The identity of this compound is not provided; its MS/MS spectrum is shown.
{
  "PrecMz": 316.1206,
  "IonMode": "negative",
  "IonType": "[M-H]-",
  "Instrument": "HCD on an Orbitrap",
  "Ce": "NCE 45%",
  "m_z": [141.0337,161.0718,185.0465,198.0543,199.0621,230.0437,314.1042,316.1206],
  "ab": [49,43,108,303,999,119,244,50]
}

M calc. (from [M-H]-): 316.1206 + 1.0073 = 317.1279 Da
Elemental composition C18H15N5O (+0.7 ppm, RDBE 14), picked from 22 formulas within 5 ppm.
Consistent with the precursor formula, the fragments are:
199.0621 C10H7N4O-, loss of C8H7N
198.0543 C10H6N4O-, loss of C8H8N
185.0465 C9H5N4O-, loss of C9H9N
Q: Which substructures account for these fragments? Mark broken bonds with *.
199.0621 *Cc1nc2c3c(cccc3n1)C(=O)NN2
198.0543 *Cc1nc2c3c(cccc3n1)C(=O)NN2
185.0465 *c1nc2c3c(cccc3n1)C(=O)NN2
Compound: C(c1nc2c3c(cccc3n1)C(=O)NN2)N1Cc2ccccc2C1; Formula: C18H15N5O
